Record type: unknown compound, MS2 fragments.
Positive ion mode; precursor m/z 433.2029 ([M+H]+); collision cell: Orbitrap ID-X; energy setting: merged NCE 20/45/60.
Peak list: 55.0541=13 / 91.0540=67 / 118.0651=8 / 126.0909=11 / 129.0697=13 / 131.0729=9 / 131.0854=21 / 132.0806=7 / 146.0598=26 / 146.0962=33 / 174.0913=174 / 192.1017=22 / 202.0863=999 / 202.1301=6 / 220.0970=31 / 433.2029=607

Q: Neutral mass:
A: 432.1962
Q: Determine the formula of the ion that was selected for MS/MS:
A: C25H26FN4O2+
Q: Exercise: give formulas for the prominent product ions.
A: 202.0863 C12H12NO2+; 174.0913 C11H12NO+; 146.0962 C10H12N+; 91.0540 C7H7+
Q: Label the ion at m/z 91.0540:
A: C7H7+
Q: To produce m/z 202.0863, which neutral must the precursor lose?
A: C13H14FN3
Q: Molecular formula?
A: C25H25FN4O2
Q: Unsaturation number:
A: 15
Q: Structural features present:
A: amide; lactam; benzene ring; pyrazole; aryl fluoride
Q: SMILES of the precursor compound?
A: Cc1ccc(C(=O)N2CCCn3nc(-c4ccc(F)cc4)cc3C2)cc1N1CCCC1=O
